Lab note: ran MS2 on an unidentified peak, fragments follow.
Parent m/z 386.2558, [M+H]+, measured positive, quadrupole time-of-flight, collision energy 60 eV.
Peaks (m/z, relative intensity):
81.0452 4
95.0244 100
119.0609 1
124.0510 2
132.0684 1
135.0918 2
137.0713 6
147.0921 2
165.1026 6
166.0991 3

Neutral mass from [M+H]+: 386.2558 - 1.0073 = 385.2485 Da.
formula_candidates=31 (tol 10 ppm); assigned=C21H31N5O2; error=+1.9 ppm; rdbe=9
Formulas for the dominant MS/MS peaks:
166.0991 C8H12N3O+, loss of C13H20N2O
165.1026 C9H13N2O+, loss of C12H19N3O
137.0713 C7H9N2O+, loss of C14H23N3O
95.0244 C4H3N2O+, loss of C17H29N3O
81.0452 C4H5N2+, loss of C17H27N3O2
Verdict: CCCn1nccc1C(=O)N1CC2(CCOCC2)C1c1cnn(C(C)(C)C)c1 (formula C21H31N5O2).
